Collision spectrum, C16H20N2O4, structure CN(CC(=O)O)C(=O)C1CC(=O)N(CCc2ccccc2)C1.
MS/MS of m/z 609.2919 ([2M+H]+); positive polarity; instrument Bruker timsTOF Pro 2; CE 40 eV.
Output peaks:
(305.1494, 1.00) [C16H21N2O4+]
(172.0599, 0.27) [C7H10NO4+]
(105.0718, 0.13) [C8H9+]
(134.0966, 0.05) [C9H12N+]
